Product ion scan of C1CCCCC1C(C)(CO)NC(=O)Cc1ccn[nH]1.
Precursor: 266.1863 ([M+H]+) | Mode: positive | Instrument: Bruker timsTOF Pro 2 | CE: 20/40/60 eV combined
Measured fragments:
67.0550 2 C5H7+
79.0550 6 C6H7+
81.0454 100 C4H5N2+
81.0707 13 C6H9+
108.0561 25 C5H6N3+
109.0402 69 C5H5N2O+
123.1174 9 C9H15+
126.0666 51 C5H8N3O+
127.0506 2
140.1438 12 C9H18N+
248.1764 44 C14H22N3O+
Collision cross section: 163.2
